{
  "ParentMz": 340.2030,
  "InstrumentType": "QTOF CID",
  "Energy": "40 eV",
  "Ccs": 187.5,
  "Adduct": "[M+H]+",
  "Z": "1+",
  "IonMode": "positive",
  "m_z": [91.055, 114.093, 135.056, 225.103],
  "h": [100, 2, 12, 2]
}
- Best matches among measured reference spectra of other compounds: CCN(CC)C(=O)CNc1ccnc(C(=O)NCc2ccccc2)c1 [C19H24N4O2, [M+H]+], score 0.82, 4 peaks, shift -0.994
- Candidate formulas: C11H27FN7O2P (+2.8 ppm), C20H25N3O2 (+3.1 ppm), C17H29ClF3N (+4.9 ppm), C15H31FNO4P (-5.2 ppm), C16H31ClFNO3 (-5.7 ppm); 27 CHNOPSFCl formulas within 10 ppm
- Anyone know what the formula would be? C20H25N3O2
- Annotate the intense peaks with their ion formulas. 135.056 C7H7N2O+; 91.055 C7H7+
- Which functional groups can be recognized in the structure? amide, benzene ring, pyrazole
- Translate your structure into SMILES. O=C(c1cc(C2CC2)[nH]n1)N(Cc1ccccc1)CC1CCOCC1
